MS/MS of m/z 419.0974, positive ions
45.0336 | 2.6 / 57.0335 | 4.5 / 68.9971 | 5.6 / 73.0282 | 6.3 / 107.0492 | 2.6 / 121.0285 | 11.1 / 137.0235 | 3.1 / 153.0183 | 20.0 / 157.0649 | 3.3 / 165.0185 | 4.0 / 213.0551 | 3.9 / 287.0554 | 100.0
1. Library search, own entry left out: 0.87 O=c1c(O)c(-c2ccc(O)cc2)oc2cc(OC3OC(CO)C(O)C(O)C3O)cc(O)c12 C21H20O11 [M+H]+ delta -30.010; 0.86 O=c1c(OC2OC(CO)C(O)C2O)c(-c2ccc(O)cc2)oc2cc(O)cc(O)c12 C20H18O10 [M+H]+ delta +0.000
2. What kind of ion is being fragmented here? [M+H]+
3. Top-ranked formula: C20H18O10
4. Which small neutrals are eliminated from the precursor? C5H8O4 (an anhydropentose) to 287.0554
5. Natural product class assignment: Shikimates and Phenylpropanoids; Flavonoids; Flavonols
6. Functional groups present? phenol; alcohol; glycoside; benzene ring
7. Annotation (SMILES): O=c1c(OC2OCC(O)C(O)C2O)c(-c2ccc(O)cc2)oc2cc(O)cc(O)c12
8. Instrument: Orbitrap ID-X, MSn scans merged into one pseudo-MS2
9. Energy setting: NCE 15/20/40/60 merged
